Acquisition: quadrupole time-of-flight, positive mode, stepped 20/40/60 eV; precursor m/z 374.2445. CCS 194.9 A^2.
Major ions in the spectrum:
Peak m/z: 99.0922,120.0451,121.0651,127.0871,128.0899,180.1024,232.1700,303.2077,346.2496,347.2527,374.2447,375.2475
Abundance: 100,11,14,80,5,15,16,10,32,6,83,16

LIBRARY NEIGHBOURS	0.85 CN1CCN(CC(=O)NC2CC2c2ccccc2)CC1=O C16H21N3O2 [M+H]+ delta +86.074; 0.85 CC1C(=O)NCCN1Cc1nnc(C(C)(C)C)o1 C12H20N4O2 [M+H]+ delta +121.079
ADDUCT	[M+H]+
NEUTRAL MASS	373.2365
CANDIDATE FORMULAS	C14H31N9OS (0.0 ppm), C21H31N3O3 (+1.8 ppm), C18H35N3O3S (-7.2 ppm); 29 CHNOPSFCl formulas within 10 ppm
FORMULA	C21H31N3O3
PRECURSOR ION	C21H32N3O3+
FRAGMENTS	346.2496 C20H32N3O2+, 232.1700 C15H22NO+, 180.1024 C10H14NO2+, 127.0871 C6H11N2O+, 99.0922 C5H11N2+
SMILES	COc1ccc(CCC2CCN(C(=O)CN3CCN(C)C(=O)C3)CC2)cc1
NAME	4-(2-{4-[2-(4-methoxyphenyl)ethyl]piperidin-1-yl}-2-oxoethyl)-1-methylpiperazin-2-one
